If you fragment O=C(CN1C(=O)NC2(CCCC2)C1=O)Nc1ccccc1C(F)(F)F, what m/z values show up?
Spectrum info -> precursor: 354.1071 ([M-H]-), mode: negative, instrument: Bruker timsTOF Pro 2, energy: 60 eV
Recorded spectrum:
INTENSE (30-100%): [120.025 [C7H3FN-], 153.067 [C7H9N2O2-], 160.039 [C7H5F3N-]]
MODERATE (5-30%): [100.018 [C7H2N-], 140.032 [C7H4F2N-]]
FAINT (0-5%): [106.067 [C7H8N-], 110.060 [C6H8NO-], 150.056 [C8H8NO2-]]
